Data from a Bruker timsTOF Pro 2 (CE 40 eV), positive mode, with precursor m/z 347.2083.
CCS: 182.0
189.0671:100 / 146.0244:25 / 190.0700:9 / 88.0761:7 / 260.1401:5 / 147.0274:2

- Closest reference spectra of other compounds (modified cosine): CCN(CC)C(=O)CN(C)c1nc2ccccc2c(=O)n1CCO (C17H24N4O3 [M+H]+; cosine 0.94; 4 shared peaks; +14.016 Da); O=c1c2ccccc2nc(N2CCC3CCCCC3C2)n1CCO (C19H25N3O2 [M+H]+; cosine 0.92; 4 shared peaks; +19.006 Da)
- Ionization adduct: [M+H]+
- Neutral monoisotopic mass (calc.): 346.2005
- Which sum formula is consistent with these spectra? C18H26N4O3
- Structure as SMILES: CC1(C)CN(c2nc3ccccc3c(=O)n2CCO)CCN1CCO
